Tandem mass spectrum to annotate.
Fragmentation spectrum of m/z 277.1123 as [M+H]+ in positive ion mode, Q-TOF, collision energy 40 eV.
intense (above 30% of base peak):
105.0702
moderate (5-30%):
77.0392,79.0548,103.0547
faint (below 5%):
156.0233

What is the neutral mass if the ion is [M+H]+? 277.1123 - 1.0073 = 276.1050 Da.
My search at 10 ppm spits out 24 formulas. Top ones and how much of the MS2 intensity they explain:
C13H16N4OS +2.0 ppm, 100%
C8H11F3N8 -3.1 ppm, 100%
C18H13FN2 -4.5 ppm, 100%
On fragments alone C13H16N4OS and C8H11F3N8 are a draw. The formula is C13H16N4OS (+2.0 ppm, RDBE 8).
Assign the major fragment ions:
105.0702 C8H9+, loss of C5H8N4OS
103.0547 C8H7+, loss of C5H10N4OS
79.0548 C6H7+, loss of C7H10N4OS
77.0392 C6H5+, loss of C7H12N4OS; phenyl
Structural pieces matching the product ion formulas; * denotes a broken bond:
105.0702 *Cc1ccccc1C
103.0547 *Cc1ccccc1C
79.0548 *c1ccccc1*
77.0392 *c1ccccc1*
Output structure Cc1ccccc1CSc1nnc(C)n1CC(N)=O, formula C13H16N4OS.
